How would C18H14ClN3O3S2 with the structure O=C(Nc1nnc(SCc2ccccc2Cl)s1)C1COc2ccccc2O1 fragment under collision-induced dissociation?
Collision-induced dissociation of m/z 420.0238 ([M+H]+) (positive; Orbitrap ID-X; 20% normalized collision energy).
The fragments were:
71.0851 : 11.4
125.0148 : 100.0 = C7H6Cl+
172.9706 : 8.3
248.0107 : 22.0
420.0241 : 62.5 = C18H15ClN3O3S2+
